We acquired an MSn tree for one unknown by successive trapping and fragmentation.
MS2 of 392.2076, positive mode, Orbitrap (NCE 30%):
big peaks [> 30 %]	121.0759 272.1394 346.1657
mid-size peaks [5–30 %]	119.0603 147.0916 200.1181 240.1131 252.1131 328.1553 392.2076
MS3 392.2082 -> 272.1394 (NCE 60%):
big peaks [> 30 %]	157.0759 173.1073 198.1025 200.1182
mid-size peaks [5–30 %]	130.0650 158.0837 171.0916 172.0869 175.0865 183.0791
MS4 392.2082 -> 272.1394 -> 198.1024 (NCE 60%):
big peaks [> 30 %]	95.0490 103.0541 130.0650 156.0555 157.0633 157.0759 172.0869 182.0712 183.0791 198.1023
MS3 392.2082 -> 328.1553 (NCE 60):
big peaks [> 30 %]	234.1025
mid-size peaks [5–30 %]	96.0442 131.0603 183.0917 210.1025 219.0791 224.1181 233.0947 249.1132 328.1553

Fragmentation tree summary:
C22H26N5O2+ -(C7H8N2)-> C15H18N3O2+ -(C3H6O2)-> C12H12N3+
C22H26N5O2+ -(C2H8O2)-> C20H18N5+
Adduct	[M+H]+
Formula	C22H25N5O2
Smiles	CCOC(=O)c1nc2cc(C)c(C)cc2nc1N1CCN(c2ccccn2)CC1
Name	ETHYL 6,7-DIMETHYL-3-[4-(PYRIDIN-2-YL)PIPERAZIN-1-YL]QUINOXALINE-2-CARBOXYLATE
